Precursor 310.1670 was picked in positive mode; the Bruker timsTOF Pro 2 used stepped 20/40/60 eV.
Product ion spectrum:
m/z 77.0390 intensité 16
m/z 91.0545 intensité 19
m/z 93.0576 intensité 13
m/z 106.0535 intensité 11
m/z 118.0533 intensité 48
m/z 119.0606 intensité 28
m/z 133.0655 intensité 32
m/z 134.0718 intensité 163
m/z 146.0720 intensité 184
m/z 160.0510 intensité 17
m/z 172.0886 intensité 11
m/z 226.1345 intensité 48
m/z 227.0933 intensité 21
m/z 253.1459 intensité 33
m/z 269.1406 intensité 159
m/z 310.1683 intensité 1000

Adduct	[M+H]+
Neutral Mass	309.1590
Precursor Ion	C17H20N5O+
Fragments	269.1406 C15H17N4O+; 146.0720 C8H8N3+; 134.0718 C7H8N3+
Neutral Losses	C2H3N (acetonitrile) to 269.1406
Formula	C17H19N5O
Rdbe	11
Groups	aniline nitrogen, nitrile, pyridine, pyrrolidine
Smiles	Cc1cc(N2CC3CCCC3(c3nnc(C)o3)C2)c(C#N)cn1
